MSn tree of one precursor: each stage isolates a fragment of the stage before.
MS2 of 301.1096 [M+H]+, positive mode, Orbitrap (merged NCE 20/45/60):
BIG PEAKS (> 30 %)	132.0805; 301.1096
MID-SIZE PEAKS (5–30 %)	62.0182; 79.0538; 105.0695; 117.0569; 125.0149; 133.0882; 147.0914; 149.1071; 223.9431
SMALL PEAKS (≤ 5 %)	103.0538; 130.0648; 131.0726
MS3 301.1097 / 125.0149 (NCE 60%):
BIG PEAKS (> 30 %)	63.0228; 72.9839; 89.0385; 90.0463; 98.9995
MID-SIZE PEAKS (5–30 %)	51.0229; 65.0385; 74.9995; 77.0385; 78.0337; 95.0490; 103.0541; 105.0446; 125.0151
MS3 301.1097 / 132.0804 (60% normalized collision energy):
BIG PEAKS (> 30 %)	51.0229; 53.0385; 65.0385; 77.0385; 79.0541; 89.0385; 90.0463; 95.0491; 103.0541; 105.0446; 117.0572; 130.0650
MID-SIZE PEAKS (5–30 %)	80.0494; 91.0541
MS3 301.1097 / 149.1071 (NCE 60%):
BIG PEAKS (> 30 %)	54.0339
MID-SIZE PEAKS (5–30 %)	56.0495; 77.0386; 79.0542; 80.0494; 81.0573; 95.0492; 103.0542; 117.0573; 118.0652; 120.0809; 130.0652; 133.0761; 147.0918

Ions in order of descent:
C17H18ClN2O+, minus C10H12N2O gives C7H6Cl+
C17H18ClN2O+, minus C8H8ClNO gives C9H10N+
C17H18ClN2O+, minus C8H5ClO gives C9H13N2+
{"formula": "C17H17ClN2O", "smiles": "O=C(Cc1ccc(Cl)cc1)NCc1cncc(C2CC2)c1"}
